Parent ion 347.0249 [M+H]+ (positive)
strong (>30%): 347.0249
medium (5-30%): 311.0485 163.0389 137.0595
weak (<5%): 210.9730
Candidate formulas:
C12HF3N8O2 (+0.5 ppm), C16H11ClN2O3S (-0.8 ppm), C10H6N10OS2 (+2.5 ppm); 71 CHNOPSFCl formulas within 5 ppm
What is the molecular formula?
C16H11ClN2O3S
Product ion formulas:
311.0485 C16H11N2O3S+; 210.9730 C8H4ClN2OS+; 163.0389 C9H7O3+; 137.0595 C8H9O2+
Which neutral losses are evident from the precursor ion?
ClH (hydrogen chloride) to 311.0485
What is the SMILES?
O=C(Nc1ccc(Cl)c2ncsc12)c1ccc2c(c1)OCCO2
Instrument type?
Orbitrap ID-X
CE:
NCE 20%
